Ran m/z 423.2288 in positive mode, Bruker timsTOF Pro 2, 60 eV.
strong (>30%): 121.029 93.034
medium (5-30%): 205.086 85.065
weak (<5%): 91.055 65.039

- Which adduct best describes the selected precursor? [M+H]+
- Candidate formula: C25H30N2O4
- 2D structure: O=C(NCc1ccccc1)C1CCN(C(=O)c2cccc(OCC3CCCO3)c2)CC1
